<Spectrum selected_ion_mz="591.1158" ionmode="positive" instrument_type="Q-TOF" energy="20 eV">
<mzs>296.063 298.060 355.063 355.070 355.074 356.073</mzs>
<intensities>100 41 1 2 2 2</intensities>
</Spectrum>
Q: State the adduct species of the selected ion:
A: [2M+H]+
Q: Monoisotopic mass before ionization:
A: 295.0546
Q: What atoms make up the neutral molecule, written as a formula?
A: C13H14ClN3OS
